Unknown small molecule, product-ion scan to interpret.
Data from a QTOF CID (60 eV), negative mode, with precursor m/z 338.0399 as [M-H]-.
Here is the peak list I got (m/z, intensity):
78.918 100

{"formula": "C15H18BrNO3", "smiles": "O=C(O)C1CCCC(C(=O)NCc2cccc(Br)c2)C1", "name": "3-{[(3-bromophenyl)methyl]carbamoyl}cyclohexane-1-carboxylic acid"}
